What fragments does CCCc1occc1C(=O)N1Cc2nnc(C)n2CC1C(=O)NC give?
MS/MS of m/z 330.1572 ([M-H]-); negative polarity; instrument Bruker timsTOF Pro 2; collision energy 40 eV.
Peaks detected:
strong (>30%): 109.066 125.035 136.076 137.047 149.047 166.086 178.088 235.109
